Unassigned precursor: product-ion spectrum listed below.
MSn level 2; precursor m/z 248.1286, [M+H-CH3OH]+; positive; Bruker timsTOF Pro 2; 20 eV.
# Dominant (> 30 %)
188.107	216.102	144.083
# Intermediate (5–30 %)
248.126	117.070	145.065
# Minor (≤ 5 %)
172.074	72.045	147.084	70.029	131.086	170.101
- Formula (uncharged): C15H21NO4
- What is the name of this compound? 2,2-dimethoxy-1-(2-methyl-2-phenylmorpholin-4-yl)ethan-1-one
- Structure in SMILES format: COC(OC)C(=O)N1CCOC(C)(c2ccccc2)C1
